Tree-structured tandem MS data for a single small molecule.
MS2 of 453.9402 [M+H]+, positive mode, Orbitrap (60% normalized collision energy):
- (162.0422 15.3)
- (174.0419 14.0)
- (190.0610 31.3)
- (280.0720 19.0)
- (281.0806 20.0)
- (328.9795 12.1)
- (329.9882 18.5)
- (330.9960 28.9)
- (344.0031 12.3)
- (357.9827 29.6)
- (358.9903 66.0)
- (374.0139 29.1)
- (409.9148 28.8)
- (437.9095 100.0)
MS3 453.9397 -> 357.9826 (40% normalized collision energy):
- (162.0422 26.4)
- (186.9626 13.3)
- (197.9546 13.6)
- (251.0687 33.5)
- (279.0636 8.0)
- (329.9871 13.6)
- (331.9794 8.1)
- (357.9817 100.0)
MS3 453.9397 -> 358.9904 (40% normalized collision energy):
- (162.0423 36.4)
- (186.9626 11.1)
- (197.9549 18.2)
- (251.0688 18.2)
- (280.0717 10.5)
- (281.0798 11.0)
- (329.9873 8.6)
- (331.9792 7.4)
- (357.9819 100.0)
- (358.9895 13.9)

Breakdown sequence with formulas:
C16H14Br2N3O3+ -(CH5Br)-> C15H9BrN3O3+
C16H14Br2N3O3+ -(CH4Br)-> C15H10BrN3O3+
Deduce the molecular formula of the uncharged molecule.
C16H13Br2N3O3
Which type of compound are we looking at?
Benzodiazines
Identify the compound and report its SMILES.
COc1cc2ncnc(Nc3cc(Br)c(O)c(Br)c3)c2cc1OC
Chemical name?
WHI-P97
